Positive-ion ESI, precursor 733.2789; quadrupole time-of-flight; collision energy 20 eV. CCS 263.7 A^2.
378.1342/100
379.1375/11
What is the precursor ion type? [2M+Na]+
Top-ranked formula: C18H18FN5O2
